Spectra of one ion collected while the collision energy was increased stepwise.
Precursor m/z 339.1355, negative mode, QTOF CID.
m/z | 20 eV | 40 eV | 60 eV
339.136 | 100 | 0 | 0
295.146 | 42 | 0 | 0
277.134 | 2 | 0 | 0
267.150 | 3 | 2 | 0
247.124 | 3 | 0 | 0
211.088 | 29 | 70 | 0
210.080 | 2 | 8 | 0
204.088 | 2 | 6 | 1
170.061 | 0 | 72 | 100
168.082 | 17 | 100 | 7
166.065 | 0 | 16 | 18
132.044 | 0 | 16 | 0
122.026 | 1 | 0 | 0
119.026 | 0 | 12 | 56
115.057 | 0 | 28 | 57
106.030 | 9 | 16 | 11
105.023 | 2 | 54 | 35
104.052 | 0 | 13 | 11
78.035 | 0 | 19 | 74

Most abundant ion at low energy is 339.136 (C19H19N2O4-); at high energy it is 170.061 (C11H8NO-).
Which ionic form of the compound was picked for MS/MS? [M-H]-. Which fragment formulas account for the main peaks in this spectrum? 295.146 C18H19N2O2-, 211.088 C13H11N2O-, 170.061 C11H8NO-, 168.082 C12H10N-, 132.044 C8H6NO-, 119.026 C6H3N2O-, 115.057 C9H7-, 106.030 C6H4NO-. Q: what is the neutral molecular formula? C19H20N2O4. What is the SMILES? c1(CN(CC2CCCO2)C(=O)c2cccc(C(=O)O)n2)ccccc1.
